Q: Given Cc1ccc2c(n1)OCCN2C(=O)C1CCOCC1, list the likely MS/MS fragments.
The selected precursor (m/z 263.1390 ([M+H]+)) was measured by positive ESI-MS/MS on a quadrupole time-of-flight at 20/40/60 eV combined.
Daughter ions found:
strong (>30%): 151.0872 [C8H11N2O+] 263.1398 [C14H19N2O3+]
weak (<5%): 80.0508 [C5H6N+] 81.0581 [C5H7N+] 92.0505 [C6H6N+] 109.0531 [C6H7NO+] 123.0925 [C7H11N2+] 133.0770 [C8H9N2+]
